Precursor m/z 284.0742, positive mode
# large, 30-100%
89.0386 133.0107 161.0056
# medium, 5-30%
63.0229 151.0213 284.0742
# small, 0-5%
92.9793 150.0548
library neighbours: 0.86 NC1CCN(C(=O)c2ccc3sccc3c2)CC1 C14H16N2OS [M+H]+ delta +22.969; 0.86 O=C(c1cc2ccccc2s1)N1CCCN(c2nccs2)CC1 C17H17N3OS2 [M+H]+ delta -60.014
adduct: [M+H-H2O]+
candidate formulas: C7H17FN5O3PS (+0.4 ppm), C10H14F3NO6 (+0.6 ppm), C16H15NO3S (+0.7 ppm), C9H21ClN3O2PS (-1.9 ppm), C11H10F3N5O2 (-3.9 ppm); 22 CHNOPSFCl formulas within 5 ppm
formula: C16H15NO3S
fragments: 161.0056 C9H5OS+, 133.0107 C8H5S+, 89.0386 C7H5+
smiles: CC(O)(CNC(=O)c1cc2ccccc2s1)c1ccco1
instrument: Orbitrap ID-X, MSn scans merged into one pseudo-MS2
collision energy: stepped or merged NCE 20/30/40/60
